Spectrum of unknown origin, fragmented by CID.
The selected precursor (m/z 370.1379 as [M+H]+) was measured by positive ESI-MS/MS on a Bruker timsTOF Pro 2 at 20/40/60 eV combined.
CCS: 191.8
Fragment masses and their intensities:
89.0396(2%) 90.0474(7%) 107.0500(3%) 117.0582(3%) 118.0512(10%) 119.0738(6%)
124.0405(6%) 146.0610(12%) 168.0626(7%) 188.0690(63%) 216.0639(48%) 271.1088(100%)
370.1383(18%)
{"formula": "C17H18F3N3O3", "smiles": "Cc1noc(C)c1C(=O)N(C)Cc1ccc(C(=O)NCC(F)(F)F)cc1"}
